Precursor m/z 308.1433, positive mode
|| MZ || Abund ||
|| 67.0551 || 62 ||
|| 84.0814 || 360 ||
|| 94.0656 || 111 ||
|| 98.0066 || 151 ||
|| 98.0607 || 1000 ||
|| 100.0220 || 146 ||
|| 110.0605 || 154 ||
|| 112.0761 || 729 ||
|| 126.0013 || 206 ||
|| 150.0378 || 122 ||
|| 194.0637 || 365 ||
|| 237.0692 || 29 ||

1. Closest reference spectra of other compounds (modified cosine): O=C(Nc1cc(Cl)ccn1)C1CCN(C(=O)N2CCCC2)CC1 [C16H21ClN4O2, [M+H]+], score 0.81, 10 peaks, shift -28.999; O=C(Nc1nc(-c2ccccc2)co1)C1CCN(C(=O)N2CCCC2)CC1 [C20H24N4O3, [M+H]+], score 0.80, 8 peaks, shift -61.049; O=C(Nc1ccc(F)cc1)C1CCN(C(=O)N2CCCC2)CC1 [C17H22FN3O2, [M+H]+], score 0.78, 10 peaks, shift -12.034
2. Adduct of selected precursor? [M+H]+
3. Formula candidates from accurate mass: C8H21N9S2 (-0.4 ppm), C15H21N3O2S (+1.9 ppm), C10H16F3N7O (-2.7 ppm), C12H20ClF2N5 (-4.9 ppm), C8H21F3N5O2P (-8.1 ppm); 32 CHNOPSFCl formulas within 10 ppm
4. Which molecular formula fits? C15H21N3O2S
5. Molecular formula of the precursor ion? C15H22N3O2S+
6. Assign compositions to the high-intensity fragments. 194.0637 C10H12NOS+, 126.0013 C5H4NOS+, 112.0761 C6H10NO+, 98.0607 C5H8NO+, 84.0814 C5H10N+
7. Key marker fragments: 84.0814 = tetrahydropyridinium (piperidine type)
8. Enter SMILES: O=C(Nc1ccsc1)C1CCN(C(=O)N2CCCC2)CC1
9. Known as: 1-(pyrrolidine-1-carbonyl)-N-(thiophen-3-yl)piperidine-4-carboxamide
10. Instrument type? Bruker timsTOF Pro 2
11. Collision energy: 40 eV
12. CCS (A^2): 174.2
